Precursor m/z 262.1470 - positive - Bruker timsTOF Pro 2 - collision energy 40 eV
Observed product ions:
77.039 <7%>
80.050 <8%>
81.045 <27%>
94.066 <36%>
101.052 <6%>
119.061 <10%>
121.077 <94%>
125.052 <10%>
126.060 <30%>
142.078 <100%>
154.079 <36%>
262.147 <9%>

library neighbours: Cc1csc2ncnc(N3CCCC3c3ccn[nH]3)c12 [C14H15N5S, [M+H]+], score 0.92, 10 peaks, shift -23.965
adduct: [M+H]+
formula: C13H16FN5
smiles: Cc1nc(C)c(F)c(N2CCCC2c2ccn[nH]2)n1
